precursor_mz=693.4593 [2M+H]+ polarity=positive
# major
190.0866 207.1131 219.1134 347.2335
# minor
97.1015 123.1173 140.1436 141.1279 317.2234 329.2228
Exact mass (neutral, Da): 346.2256. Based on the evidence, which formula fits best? C20H30N2O3. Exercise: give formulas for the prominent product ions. 347.2335 C20H31N2O3+, 219.1134 C12H15N2O2+, 207.1131 C11H15N2O2+, 190.0866 C11H12NO2+, 123.1173 C9H15+. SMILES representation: C(C)(C)NC(=O)c1ccc(C(=O)NCC2CCOC2C(C)(C)C)cc1. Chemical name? N1-{[(2S,3R)-2-tert-butyloxolan-3-yl]methyl}-N4-(propan-2-yl)benzene-1,4-dicarboxamide. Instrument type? Bruker timsTOF Pro 2. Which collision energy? 40 eV. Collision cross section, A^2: 271.1.
